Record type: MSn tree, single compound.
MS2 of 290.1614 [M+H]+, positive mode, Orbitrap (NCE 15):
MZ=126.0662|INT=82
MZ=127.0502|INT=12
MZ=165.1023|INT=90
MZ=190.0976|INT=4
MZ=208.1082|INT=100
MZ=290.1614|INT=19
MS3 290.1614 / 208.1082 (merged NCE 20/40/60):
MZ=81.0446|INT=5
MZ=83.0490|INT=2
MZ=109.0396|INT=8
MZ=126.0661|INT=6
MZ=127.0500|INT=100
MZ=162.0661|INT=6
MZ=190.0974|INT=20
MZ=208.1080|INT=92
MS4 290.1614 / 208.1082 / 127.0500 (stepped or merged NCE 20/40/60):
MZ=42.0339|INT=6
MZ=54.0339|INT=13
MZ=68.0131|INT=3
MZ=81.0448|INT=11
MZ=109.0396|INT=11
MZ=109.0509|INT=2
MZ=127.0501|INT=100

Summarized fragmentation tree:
C14H20N5O2+, minus C4H6N2 gives C10H14N3O2+
Question: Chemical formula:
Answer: C14H19N5O2
Question: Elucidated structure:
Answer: Cn1cnc(C(=O)NCC2(c3cnn(C)c3)CCCO2)c1
Question: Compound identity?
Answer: 1-methyl-N-{[2-(1-methyl-1H-pyrazol-4-yl)oxolan-2-yl]methyl}-1H-imidazole-4-carboxamide
